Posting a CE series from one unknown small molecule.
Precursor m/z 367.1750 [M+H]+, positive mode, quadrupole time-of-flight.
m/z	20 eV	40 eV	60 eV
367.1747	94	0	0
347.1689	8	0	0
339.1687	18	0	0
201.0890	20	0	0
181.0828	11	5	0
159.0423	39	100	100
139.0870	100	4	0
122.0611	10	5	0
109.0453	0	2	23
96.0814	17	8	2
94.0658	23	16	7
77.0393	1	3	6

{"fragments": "201.0890 C11H12F3+; 181.0828 C11H11F2+; 159.0423 C8H6F3+; 109.0453 C7H6F+; 96.0814 C6H10N+", "formula": "C18H21F3N4O", "smiles": "CCCC(NC(=O)C1CCc2[nH]nnc2C1)c1cccc(C(F)(F)F)c1"}
